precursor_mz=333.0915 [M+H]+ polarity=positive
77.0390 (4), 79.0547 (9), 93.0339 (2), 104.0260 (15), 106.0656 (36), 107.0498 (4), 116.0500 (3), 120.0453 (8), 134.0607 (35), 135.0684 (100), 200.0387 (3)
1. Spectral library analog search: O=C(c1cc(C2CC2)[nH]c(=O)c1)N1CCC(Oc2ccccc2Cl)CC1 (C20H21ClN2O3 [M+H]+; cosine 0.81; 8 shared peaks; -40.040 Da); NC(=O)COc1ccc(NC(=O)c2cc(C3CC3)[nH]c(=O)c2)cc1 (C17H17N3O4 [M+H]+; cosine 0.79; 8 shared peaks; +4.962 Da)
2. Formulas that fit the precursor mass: C13H14F6O3 (-1.5 ppm), C21H13FO3 (-2.0 ppm), C16H16N2O4S (+3.4 ppm), C11H16F4N2O3S (+7.4 ppm); 88 CHNOPSFCl formulas within 10 ppm
3. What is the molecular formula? C16H16N2O4S
4. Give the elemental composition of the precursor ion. C16H17N2O4S+
5. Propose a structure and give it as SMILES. CNC(=O)c1ccc(S(=O)(=O)N2CCOc3ccccc32)cc1
6. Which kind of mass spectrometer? Bruker timsTOF Pro 2
7. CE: 40 eV
8. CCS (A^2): 179.3
